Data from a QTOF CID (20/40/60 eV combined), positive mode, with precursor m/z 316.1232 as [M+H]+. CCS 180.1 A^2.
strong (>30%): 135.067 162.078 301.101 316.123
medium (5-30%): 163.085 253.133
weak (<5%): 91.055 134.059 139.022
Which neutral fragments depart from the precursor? CH3 (a methyl radical) to 301.101
Anyone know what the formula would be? C15H17N5OS
Structure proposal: Cc1nnc2ccc(N(C)Cc3ccc(S(C)=O)cc3)nn12
